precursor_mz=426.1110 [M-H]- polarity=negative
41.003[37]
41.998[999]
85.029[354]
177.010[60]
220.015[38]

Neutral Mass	427.1187
Formula	C23H22ClNO5
Diagnostic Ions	41.998 = cyanate
Smiles	CC(C)(Oc1ccc(CCNC(=O)c2ccc(-c3ccc(Cl)cc3)o2)cc1)C(=O)O
Instrument	Orbitrap ID-X
Collision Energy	NCE 60%
